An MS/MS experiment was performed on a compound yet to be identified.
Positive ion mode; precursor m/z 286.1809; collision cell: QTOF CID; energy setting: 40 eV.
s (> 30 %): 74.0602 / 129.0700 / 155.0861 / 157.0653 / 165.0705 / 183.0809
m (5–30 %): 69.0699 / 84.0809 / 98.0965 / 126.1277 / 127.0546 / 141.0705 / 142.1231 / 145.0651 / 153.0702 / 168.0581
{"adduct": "[M+H]+", "neutral_mass": "285.1729", "precursor_ion": "C18H24NO2+", "fragments": "157.0653 C11H9O+; 155.0861 C12H11+; 74.0602 C3H8NO+", "formula": "C18H23NO2", "rdbe": "8", "groups": "alcohol; secondary amine; benzene ring", "smiles": "OC(CNC1CCCC1)COc1cccc2ccccc12"}
